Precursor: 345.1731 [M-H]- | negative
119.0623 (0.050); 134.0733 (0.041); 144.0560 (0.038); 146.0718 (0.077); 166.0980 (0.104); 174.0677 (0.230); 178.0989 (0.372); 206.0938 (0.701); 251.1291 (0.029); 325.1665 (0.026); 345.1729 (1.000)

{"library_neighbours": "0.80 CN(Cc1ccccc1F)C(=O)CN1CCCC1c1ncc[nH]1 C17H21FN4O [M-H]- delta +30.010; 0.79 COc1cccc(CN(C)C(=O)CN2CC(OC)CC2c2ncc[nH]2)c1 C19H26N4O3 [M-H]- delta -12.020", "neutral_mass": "346.1805", "candidate_formulas": "C18H23FN4O2 (-0.4 ppm), C15H29F3O3S (+4.1 ppm), C16H28FN2O3P (-5.1 ppm), C14H27N4O4P (+9.8 ppm); 43 CHNOPSFCl formulas within 10 ppm", "formula": "C18H23FN4O2", "precursor_ion": "C18H22FN4O2-", "fragments": "206.0938 C10H12N3O2-; 178.0989 C9H12N3O-; 174.0677 C9H8N3O-; 166.0980 C8H12N3O-; 146.0718 C8H8N3-", "rdbe": "9", "smiles": "COC1CC(c2ncc[nH]2)N(CC(=O)N(C)Cc2ccccc2F)C1", "name": "N-[(2-fluorophenyl)methyl]-2-[(4R)-2-(1H-imidazol-2-yl)-4-methoxypyrrolidin-1-yl]-N-methylacetamide", "instrument": "Bruker timsTOF Pro 2", "collision_energy": "20 eV", "ccs": "180.0"}
